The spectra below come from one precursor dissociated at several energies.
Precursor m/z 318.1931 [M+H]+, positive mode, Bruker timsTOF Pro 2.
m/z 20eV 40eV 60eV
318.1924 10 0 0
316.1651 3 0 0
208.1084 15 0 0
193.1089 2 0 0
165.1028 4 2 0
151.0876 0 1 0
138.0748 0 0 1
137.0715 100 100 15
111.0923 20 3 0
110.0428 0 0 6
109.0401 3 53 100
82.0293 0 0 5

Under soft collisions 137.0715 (C7H9N2O+) leads; under hard collisions 109.0401 (C5H5N2O+) leads.
formula	C16H23N5O2
smiles	C1CC(Cc2nnc(C)o2)CC1NC(=O)c1cnn(CC)c1C
